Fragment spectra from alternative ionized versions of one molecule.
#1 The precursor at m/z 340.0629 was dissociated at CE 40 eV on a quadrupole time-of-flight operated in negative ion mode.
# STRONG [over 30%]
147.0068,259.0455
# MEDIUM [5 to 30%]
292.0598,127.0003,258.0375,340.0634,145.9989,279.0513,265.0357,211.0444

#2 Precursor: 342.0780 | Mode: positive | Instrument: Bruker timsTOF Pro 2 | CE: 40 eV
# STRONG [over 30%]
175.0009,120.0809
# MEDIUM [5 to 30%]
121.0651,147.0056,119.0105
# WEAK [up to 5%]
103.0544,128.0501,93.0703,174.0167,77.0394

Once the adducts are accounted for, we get 341.0702 from 340.0629 as [M-H]-, 341.0707 from 342.0780 as [M+H]+.
formula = C16H14F3NO2S
fragments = from the [M+H]+ precursor, 147.0056 C6H2F3O+, 120.0809 C8H10N+, 119.0105 C5H2F3+, 103.0544 C8H7+, 93.0703 C7H9+
smiles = CSCCc1ccc(NC(=O)c2cc(F)c(F)c(O)c2F)cc1
name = 2,4,5-trifluoro-3-hydroxy-N-{4-[2-(methylsulfanyl)ethyl]phenyl}benzamide
